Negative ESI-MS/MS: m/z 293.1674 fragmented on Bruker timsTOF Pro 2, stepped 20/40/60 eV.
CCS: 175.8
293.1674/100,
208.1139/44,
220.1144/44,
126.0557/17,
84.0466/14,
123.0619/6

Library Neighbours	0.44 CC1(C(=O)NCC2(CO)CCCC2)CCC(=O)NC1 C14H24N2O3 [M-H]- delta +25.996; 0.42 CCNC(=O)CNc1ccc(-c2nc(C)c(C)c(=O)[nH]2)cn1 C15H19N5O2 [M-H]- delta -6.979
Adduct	[M-H]-
Formula	C16H23FN2O2
Fragments	220.1144 C13H15FNO-; 208.1139 C12H15FNO-; 126.0557 C6H8NO2-; 123.0619 C8H8F-; 84.0466 C4H6NO-
Groups	amide; benzene ring; aryl fluoride
Smiles	CNC(=O)CCCC(=O)NC(C)c1cc(C)c(F)c(C)c1
